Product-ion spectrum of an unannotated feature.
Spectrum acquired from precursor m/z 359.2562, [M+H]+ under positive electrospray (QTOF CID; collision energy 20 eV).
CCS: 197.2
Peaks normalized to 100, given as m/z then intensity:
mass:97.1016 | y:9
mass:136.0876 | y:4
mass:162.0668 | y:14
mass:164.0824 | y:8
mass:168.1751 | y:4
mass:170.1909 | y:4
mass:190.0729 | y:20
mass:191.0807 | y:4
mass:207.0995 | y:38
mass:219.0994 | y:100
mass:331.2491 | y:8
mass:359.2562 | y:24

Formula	C19H30N6O
Smiles	Cc1c(C(=O)N2CCC(CC(C)(C)C)C2(C)C)nnn1-c1cnn(C)c1
